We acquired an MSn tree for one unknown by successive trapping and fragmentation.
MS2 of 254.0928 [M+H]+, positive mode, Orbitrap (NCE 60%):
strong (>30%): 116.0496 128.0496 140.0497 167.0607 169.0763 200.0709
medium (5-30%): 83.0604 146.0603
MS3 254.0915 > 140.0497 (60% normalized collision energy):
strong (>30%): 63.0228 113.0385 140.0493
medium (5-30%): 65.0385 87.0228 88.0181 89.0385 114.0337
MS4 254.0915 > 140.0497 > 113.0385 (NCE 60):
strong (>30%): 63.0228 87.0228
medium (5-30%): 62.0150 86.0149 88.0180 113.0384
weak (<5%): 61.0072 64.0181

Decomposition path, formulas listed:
C14H12N3O2+ -(C4H6N2O2)-> C10H6N+ -(CHN)-> C9H5+
FORMULA	C14H11N3O2
SMILES	Cc1nccn1-c1cc(C(=O)O)c2ccccc2n1
